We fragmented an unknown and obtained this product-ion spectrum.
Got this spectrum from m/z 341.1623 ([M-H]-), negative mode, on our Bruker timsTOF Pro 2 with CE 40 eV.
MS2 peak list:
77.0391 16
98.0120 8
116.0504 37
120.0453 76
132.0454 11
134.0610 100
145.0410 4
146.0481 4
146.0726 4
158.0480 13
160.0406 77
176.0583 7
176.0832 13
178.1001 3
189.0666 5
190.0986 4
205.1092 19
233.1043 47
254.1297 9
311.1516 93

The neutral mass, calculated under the [M-H]- assumption, is 341.1623 + 1.0073 = 342.1696 Da.
Within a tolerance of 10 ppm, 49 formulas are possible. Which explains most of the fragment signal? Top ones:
C11H22N10OS -0.9 ppm, 100%
C18H22N4O3 +1.1 ppm, 100%
C13H23ClN8O +3.6 ppm, 100%
Candidate C18H22N4O3 preferred (+1.1 ppm, RDBE 10); candidates such as C11H22N10OS achieve the same coverage only with more heteroatom kinds.
Annotated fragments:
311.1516 C17H19N4O2-, loss of formaldehyde (CH2O)
233.1043 C11H13N4O2-, loss of C7H8O
160.0406 C9H6NO2-, loss of C9H15N3O
134.0610 C8H8NO-, loss of C10H13N3O2
120.0453 C7H6NO-, loss of C11H15N3O2
Hence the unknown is CN(C)c1ncccc1CNC(=O)C(CO)NC(=O)c1ccccc1, corresponding to C18H22N4O3.
